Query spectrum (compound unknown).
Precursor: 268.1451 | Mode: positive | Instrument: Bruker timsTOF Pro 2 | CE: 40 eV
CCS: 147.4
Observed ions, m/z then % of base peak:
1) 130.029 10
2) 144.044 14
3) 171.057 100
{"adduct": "[M+H]+", "precursor_ion": "C16H18N3O+", "formula": "C16H17N3O", "rdbe": "10", "groups": "amide; benzene ring; pyrrolidine; pyrazole", "smiles": "C1CC2CCC1N2C(=O)c1ccccc1-n1cccn1", "name": "7-[2-(1H-pyrazol-1-yl)benzoyl]-7-azabicyclo[2.2.1]heptane"}
